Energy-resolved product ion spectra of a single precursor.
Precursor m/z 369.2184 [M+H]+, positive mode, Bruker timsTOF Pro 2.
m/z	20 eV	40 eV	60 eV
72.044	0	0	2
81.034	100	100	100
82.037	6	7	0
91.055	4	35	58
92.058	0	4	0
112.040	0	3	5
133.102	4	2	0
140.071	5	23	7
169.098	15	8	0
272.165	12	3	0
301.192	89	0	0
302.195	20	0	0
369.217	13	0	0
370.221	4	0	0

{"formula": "C22H28N2O3", "smiles": "CCC(Cc1ccccc1)N(CC)C(=O)C1CC(=O)N(Cc2ccco2)C1"}
